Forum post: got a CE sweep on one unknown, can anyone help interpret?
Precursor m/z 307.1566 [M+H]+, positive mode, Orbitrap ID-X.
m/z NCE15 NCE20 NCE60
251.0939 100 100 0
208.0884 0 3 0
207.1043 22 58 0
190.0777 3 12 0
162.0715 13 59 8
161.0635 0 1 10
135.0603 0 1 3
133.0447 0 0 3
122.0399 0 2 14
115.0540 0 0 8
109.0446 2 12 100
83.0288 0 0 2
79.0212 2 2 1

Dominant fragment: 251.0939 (C11H12FN4O2+) at low energy, 109.0446 (C7H6F+) at high energy.
1. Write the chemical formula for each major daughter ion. 251.0939 C11H12FN4O2+, 207.1043 C10H12FN4+, 190.0777 C10H9FN3+, 109.0446 C7H6F+
2. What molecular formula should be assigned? C15H19FN4O2
3. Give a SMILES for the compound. CC(C)(C)OC(=O)NCc1cn(Cc2ccccc2F)nn1
